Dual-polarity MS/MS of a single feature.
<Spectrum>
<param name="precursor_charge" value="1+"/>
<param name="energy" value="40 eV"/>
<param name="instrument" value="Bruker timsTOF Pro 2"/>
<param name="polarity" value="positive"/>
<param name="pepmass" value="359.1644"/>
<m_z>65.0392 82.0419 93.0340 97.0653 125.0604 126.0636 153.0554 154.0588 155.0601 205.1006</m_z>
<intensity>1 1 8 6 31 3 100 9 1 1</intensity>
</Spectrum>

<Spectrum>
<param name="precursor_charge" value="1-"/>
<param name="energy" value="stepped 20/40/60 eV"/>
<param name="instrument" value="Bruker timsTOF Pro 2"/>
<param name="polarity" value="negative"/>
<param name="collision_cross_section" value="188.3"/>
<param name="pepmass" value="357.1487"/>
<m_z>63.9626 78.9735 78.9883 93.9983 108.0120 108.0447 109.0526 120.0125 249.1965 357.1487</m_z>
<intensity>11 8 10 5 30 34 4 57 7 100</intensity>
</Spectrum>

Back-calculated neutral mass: 358.1571 from 359.1644 as [M+H]+; 358.1560 from 357.1487 as [M-H]-.
Q: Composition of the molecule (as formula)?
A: C16H26N2O5S
Q: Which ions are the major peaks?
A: from the [M-H]- precursor, 120.0125 C3H6NO2S-; 108.0447 C6H6NO-; 108.0120 C2H6NO2S-; 78.9735 HNO2S-; 63.9626 O2S-
Q: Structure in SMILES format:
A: COC(=O)c1oc(CN2CCCCC2CCNS(C)(=O)=O)cc1C
